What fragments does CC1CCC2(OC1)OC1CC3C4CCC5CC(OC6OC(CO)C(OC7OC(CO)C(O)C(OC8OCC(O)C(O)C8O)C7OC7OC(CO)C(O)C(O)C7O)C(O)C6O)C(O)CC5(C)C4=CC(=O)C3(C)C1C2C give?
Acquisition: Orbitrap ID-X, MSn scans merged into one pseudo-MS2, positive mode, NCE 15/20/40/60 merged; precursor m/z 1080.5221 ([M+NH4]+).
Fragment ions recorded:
>30%: m/z 445.2949; 607.3481
5-30%: m/z 295.1026; 325.1131; 69.0698; 85.0282; 163.0599; 73.0283; 145.0493; 97.0283; 57.0335; 109.1011; 115.0387; 69.0333; 105.0697
<5%: m/z 331.2269; 127.0389; 203.1432; 91.0541; 81.0699
